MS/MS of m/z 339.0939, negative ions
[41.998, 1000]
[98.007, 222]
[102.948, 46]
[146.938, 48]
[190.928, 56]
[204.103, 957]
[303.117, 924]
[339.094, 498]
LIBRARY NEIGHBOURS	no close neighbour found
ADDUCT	[M+Cl]-
FORMULA	C16H20N2O2S
FRAGMENTS	303.117 C16H19N2O2S-; 204.103 C12H14NO2-; 41.998 CNO-
DIAGNOSTIC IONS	41.998 = cyanate
GROUPS	alcohol; urea; benzene ring; thiophene
SMILES	CC(O)(CCc1ccccc1)CNC(=O)Nc1cccs1
INSTRUMENT	Orbitrap ID-X, MSn scans merged into one pseudo-MS2
COLLISION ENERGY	stepped or merged NCE 15/20/40/60
